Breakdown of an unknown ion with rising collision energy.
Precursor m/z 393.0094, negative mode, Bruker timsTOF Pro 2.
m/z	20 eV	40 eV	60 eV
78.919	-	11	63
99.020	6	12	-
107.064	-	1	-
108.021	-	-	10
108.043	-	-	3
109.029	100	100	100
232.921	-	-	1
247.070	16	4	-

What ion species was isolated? [M-H]-
Which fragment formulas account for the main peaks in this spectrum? 109.029 C6H5O2-, 108.021 C6H4O2-, 99.020 C3H3N2O2-, 78.919 Br-
Elemental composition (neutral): C16H15BrN2O5
2D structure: O=C(CNC(=O)c1ccc(Br)o1)NCC1COc2ccccc2O1
